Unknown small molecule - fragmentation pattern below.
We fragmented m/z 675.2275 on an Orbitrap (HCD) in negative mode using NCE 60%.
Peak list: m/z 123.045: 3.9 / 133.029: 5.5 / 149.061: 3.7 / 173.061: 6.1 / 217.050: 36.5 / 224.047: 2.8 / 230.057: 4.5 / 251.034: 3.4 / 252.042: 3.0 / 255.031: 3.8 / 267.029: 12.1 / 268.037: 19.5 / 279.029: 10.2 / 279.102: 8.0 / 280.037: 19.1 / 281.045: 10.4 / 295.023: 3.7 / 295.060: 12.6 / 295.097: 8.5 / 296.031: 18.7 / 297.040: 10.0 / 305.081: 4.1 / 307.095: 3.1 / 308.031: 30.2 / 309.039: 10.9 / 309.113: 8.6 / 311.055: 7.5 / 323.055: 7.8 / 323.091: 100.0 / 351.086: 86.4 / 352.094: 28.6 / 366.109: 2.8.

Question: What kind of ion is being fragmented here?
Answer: [M-H]-
Question: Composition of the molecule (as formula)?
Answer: C33H40O15
Question: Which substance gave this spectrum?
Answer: Sagittatoside A
Question: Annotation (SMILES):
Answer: COc1ccc(-c2oc3c(CC=C(C)C)c(O)cc(O)c3c(=O)c2OC2OC(C)C(O)C(O)C2OC2OC(CO)C(O)C(O)C2O)cc1
Question: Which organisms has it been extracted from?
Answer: Epimedium sagittatum, Epimedium grandiflorum, Epimedium diphyllum
